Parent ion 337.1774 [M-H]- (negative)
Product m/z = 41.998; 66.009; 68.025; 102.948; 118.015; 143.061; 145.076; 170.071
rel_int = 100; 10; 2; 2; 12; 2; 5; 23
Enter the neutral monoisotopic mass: 338.1855. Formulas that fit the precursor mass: C15H28F2N2O2S (+2.1 ppm), C18H22N6O (-2.5 ppm), C20H25F3O (-3.2 ppm), C16H31ClO5 (-3.9 ppm), C11H27N6O4P (+4.5 ppm); 19 CHNOPSFCl formulas within 5 ppm. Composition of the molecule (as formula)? C18H22N6O. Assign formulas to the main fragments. 118.015 C4N5-. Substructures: aniline nitrogen; benzene ring; piperidine. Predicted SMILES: Cc1cccc(Nc2nc3nonc3nc2N2CCC(C)CC2)c1C. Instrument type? Orbitrap ID-X. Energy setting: NCE 60%.
